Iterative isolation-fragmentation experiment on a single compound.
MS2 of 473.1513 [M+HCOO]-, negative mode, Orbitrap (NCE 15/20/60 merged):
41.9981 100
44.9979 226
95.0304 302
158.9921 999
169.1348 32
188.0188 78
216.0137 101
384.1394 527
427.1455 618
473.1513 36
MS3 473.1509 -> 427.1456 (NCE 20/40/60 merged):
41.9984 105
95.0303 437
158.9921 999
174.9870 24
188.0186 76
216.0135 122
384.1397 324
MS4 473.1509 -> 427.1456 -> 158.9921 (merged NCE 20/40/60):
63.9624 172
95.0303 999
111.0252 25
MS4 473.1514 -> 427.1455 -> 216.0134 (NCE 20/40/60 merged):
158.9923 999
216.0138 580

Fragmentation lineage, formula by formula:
C19H26FN4O7S- -(CH2O2)-> C18H24FN4O5S- -(C12H20N4O3)-> C6H4FO2S-
C19H26FN4O7S- -(CH2O2)-> C18H24FN4O5S- -(C10H17N3O2)-> C8H7FNO3S-
1. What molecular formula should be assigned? C18H25FN4O5S
2. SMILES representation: NC(=O)N1CCCC(CNC(=O)C2CC(O)CN2S(=O)(=O)c2ccc(F)cc2)C1
